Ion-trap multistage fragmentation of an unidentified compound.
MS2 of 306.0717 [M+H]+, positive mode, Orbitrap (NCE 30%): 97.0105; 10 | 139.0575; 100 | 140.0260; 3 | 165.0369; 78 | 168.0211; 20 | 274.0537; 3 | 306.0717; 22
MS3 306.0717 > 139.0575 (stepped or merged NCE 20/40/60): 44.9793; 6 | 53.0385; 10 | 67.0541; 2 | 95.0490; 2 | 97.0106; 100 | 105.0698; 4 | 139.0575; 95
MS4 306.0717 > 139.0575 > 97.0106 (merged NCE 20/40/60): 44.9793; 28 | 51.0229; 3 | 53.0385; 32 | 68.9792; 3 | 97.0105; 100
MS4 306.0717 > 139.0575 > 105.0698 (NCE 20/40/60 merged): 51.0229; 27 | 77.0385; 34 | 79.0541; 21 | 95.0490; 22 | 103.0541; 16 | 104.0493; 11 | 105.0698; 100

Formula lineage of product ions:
C16H17ClNOS+ -(C8H6ClNO)-> C8H11S+ -(C3H6)-> C5H5S+
C16H17ClNOS+ -(C8H6ClNO)-> C8H11S+ -(H2S)-> C8H9+
FORMULA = C16H16ClNOS
SMILES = c1(C)ccc(Cl)cc1NC(=O)c1csc2c1CCCC2
